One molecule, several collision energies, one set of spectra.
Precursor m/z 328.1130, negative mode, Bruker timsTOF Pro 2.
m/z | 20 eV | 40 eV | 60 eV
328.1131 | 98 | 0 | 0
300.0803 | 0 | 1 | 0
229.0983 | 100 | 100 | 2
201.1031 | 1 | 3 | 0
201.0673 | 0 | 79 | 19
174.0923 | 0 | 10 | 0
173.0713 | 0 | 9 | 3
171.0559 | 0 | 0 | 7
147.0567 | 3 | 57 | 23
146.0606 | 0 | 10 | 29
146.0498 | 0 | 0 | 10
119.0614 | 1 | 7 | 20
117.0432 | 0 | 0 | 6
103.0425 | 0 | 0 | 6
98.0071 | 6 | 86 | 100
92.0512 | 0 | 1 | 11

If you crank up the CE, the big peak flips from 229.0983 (C13H13N2O2-) to 98.0071 (C4H4NS-).
adduct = [M-H]-
fragments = 229.0983 C13H13N2O2-, 201.0673 C11H9N2O2-, 174.0923 C11H12NO-, 147.0567 C8H7N2O-, 146.0606 C9H8NO-, 146.0498 C8H6N2O-, 119.0614 C7H7N2-, 98.0071 C4H4NS-
formula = C17H19N3O2S
smiles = Cc1ncc(C(=O)NCc2cccc(NC(=O)C3CCC3)c2)s1
